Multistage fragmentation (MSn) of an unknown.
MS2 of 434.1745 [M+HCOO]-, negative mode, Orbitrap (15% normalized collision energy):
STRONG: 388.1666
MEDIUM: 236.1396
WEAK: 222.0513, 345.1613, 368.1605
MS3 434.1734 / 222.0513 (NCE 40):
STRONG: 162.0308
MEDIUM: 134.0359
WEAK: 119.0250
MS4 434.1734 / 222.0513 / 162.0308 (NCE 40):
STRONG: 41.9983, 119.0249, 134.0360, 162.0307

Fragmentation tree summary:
C18H26F2N3O7-, minus C9H18F2O3 gives C9H8N3O4-, minus C2H4O2 gives C7H4N3O2-
What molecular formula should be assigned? C17H25F2N3O5
Any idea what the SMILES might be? CCCC(CCC)C(=O)Nc1ccn(C2OC(CO)C(O)C2(F)F)c(=O)n1
